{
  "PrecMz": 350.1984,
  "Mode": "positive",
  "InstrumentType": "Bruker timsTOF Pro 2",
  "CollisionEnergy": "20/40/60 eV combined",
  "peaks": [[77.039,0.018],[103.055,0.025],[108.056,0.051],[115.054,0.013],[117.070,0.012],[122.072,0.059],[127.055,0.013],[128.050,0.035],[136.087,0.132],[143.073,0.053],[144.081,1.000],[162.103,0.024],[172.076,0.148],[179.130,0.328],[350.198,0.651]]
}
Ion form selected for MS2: [M+H]+. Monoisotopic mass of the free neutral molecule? 349.1903. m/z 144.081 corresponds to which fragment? C10H10N+. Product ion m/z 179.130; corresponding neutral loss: C11H9NO. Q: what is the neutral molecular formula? C20H23N5O. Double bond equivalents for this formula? 12. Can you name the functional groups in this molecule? amide; aniline nitrogen; benzene ring; indole. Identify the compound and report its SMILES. Cn1cc(CC(=O)N2CCCN(c3cccnn3)CC2)c2ccccc21.
